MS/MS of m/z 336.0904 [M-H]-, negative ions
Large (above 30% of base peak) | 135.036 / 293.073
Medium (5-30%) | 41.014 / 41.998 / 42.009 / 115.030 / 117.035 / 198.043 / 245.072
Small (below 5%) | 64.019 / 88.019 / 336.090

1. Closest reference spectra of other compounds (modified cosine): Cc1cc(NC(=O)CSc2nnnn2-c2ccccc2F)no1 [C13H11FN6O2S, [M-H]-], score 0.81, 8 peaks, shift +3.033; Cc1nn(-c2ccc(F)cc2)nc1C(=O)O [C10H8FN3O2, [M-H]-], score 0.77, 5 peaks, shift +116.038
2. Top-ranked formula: C17H12FN5O2
3. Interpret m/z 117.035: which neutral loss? C9H6FN5O
4. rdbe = 14
5. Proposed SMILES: O=C(NCc1nnnn1-c1ccc(F)cc1)c1cc2ccccc2o1
6. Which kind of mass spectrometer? Orbitrap ID-X, MSn scans merged into one pseudo-MS2
7. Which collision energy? NCE 20/30/40/60 merged
